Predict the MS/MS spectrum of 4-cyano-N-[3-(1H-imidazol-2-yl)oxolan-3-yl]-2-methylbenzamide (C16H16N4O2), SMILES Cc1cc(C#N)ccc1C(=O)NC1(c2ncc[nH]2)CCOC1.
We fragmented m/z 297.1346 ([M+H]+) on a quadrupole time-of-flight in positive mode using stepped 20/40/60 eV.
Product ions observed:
81.045:8 89.039:13 95.061:8 107.061:11 108.068:10 109.040:8 109.076:45 116.050:31 119.061:8 137.071:100 144.045:39 155.082:4 161.071:8 297.135:42
